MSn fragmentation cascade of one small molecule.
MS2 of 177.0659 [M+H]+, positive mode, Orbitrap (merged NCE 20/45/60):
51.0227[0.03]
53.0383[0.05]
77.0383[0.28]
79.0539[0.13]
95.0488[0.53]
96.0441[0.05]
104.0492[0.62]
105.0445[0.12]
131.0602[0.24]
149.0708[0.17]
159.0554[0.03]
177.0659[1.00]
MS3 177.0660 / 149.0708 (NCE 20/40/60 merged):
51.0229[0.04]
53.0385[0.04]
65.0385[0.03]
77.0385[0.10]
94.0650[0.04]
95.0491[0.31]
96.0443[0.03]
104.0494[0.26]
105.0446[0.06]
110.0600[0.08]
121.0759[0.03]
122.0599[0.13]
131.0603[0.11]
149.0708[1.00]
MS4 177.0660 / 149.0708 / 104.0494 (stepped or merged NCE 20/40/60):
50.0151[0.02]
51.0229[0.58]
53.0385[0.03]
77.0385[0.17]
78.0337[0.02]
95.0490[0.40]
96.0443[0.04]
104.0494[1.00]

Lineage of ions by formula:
C9H9N2O2+, minus CO gives C8H9N2O+, minus CH3NO gives C7H6N+
Q: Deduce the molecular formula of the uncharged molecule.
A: C9H8N2O2
Q: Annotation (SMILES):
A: O=C(O)c1cn2ccc(C)cc2n1
